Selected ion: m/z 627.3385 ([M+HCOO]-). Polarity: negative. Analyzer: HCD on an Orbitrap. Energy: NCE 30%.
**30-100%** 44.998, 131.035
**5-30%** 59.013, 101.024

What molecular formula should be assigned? C31H50O10. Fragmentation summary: 131.035 C5H7O4-, 101.024 C4H5O3-, 59.013 C2H3O2-, 44.998 CHO2-. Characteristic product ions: 59.013 = acetate or sugar cross-ring ion. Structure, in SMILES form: C=CC1(C)C=C2CCC3C(C)(C)C(OC4OC(CO)C(O)C4O)CCC3(C)C2CC1OC1OC(C)C(O)C(O)C1O.
